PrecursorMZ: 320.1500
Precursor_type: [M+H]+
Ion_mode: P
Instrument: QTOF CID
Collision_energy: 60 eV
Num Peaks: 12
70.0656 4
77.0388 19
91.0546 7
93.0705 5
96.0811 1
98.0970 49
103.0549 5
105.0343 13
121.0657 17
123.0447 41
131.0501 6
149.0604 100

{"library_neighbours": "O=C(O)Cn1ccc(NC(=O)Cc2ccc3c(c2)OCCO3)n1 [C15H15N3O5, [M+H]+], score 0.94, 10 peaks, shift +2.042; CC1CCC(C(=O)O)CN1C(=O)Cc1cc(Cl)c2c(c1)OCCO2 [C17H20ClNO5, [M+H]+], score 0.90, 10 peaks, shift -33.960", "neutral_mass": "319.1420", "candidate_formulas": "C17H21NO5 (+2.4 ppm), C15H18FN5O2 (-5.4 ppm), C17H22ClN3O (-7.6 ppm); 32 CHNOPSFCl formulas within 10 ppm", "formula": "C17H21NO5", "fragments": "149.0604 C9H9O2+, 123.0447 C7H7O2+, 98.0970 C6H12N+", "diagnostic_ions": "91.0546 = benzyl/tropylium; 77.0388 = phenyl", "groups": "carboxylic acid; amide; benzene ring; piperidine", "smiles": "OC(=O)C1(C)CCCN(C(=O)Cc2ccc3c(c2)OCCO3)C1"}
